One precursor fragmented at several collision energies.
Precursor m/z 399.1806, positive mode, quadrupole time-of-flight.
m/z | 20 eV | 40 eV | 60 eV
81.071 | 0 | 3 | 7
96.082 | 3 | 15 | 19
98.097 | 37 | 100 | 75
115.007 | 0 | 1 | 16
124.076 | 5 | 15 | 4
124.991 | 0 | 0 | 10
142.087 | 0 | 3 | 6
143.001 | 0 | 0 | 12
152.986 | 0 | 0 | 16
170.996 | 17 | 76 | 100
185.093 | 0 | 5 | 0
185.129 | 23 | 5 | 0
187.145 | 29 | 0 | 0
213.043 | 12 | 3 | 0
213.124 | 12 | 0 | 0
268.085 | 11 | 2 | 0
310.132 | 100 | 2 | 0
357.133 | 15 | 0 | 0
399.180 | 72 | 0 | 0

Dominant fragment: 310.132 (C15H21ClN3O2+) at low energy, 170.996 (C6H4ClN2O2+) at high energy.
Adduct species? [M+H]+
Formula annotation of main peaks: 357.133 C15H22ClN4O4+; 310.132 C15H21ClN3O2+; 268.085 C12H15ClN3O2+; 213.124 C10H17N2O3+; 213.043 C9H10ClN2O2+; 187.145 C9H19N2O2+; 185.129 C9H17N2O2+; 170.996 C6H4ClN2O2+
Top-ranked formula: C18H27ClN4O4
Connectivity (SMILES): CC(C)Oc1ncc(Cl)cc1NC(=O)N1CCCC(N(C)CC(=O)O)CC1
